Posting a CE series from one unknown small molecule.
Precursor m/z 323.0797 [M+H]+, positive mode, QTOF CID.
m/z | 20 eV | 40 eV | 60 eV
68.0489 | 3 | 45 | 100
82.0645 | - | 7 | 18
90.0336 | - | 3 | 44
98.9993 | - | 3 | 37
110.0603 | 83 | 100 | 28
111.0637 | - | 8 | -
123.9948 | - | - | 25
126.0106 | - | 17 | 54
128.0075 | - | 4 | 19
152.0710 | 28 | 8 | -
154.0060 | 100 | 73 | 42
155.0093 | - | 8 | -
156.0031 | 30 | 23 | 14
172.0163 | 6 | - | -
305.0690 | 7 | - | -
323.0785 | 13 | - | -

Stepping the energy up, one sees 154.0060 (C7H5ClNO+) lose its lead to 68.0489 (C4H6N+).
Question: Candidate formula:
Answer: C15H15ClN2O4
Question: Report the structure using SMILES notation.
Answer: Cc1noc(C)c1CCC(=O)Nc1cc(Cl)ccc1C(=O)O
Question: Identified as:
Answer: 4-chloro-2-[3-(3,5-dimethyl-1,2-oxazol-4-yl)propanamido]benzoic acid
